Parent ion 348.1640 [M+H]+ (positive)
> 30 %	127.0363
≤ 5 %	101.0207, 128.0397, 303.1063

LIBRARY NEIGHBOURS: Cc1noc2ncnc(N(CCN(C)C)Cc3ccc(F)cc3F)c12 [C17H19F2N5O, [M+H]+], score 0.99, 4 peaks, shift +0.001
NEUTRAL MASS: 347.1558
CANDIDATE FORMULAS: C17H19F2N5O (+2.8 ppm), C12H25F3N3O3P (-5.3 ppm), C13H26N5O2PS (+6.5 ppm), C14H29ClF2NO2P (-7.3 ppm), C15H29Cl2F2NO (-7.8 ppm); 48 CHNOPSFCl formulas within 10 ppm
FORMULA: C17H19F2N5O
NEUTRAL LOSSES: C2H7N (dimethylamine or ethylamine) to 303.1063
GROUPS: tertiary amine; benzene ring; pyrimidine; aryl fluoride
SMILES: Cc1noc2ncnc(N(CCN(C)C)Cc3ccc(F)c(F)c3)c12
INSTRUMENT: Bruker timsTOF Pro 2
COLLISION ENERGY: 40 eV
CCS: 179.9
